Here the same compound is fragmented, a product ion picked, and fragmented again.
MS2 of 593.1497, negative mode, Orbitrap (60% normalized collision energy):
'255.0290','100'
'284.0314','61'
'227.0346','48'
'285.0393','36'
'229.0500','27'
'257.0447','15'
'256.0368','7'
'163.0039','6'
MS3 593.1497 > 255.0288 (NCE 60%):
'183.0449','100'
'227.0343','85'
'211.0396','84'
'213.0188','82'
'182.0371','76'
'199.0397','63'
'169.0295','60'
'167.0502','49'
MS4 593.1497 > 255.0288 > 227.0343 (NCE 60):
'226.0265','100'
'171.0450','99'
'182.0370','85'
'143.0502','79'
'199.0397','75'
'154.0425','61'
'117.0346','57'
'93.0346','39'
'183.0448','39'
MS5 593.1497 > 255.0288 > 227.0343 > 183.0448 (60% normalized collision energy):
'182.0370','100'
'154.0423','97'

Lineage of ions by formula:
C27H29O15- -(C13H22O10)-> C14H7O5- -(CO)-> C13H7O4- -(CO2)-> C12H7O2-
ADDUCT	[M-H]-
FORMULA	C27H30O15
CLASS	Phenylpropanoids and polyketides > Flavonoids > Flavonoid glycosides
SMILES	c12cc(O)cc(O)c1c(=O)c(OC1OC(CO)C(O)C(OC3OC(C)C(O)C(O)C3O)C1O)c(-c1ccc(O)cc1)o2
NAME	3''-O-L-Rhamnopyranosylastragalin
REPORTED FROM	Peltophorum pterocarpum, Justicia laevilinguis, among others
